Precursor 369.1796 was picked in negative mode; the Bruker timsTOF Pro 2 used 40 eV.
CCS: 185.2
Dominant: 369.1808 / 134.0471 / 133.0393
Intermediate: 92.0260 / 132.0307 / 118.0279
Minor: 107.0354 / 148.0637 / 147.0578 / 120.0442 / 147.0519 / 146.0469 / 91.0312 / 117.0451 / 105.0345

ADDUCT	[M-H]-
PRECURSOR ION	C17H21N8O2-
FRAGMENTS	148.0637 C6H6N5-; 134.0471 C5H4N5-; 133.0393 C7H5N2O-; 132.0307 C5H2N5-
FORMULA	C17H22N8O2
GROUPS	lactam, methoxy, pyrazole, pyrimidine
SMILES	COCCN1C(=O)CC(CNc2ncnc3[nH]ncc23)C1c1cnn(C)c1
